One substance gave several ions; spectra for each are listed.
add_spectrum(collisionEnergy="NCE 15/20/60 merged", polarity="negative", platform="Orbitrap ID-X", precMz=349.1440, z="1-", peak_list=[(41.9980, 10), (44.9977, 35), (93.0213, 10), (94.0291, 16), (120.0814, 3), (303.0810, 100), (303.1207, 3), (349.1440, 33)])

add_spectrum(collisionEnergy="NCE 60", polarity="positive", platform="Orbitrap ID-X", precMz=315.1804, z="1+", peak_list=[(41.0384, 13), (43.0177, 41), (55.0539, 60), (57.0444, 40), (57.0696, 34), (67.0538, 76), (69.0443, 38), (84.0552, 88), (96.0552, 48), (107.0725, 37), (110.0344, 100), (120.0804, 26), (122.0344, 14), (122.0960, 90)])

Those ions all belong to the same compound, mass 314.1746 from 349.1440 as [M+Cl]-; 314.1731 from 315.1804 as [M+H]+.
Empirical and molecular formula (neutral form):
C17H22N4O2
What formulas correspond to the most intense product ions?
from the [M+H]+ precursor, 122.0960 C8H12N+, 110.0344 C4H4N3O+, 84.0552 C3H6N3+, 67.0538 C5H7+, 55.0539 C4H7+
Structure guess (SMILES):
Cc1ccc(NC(=O)Nc2cnn(C3CCOCC3)c2)cc1C
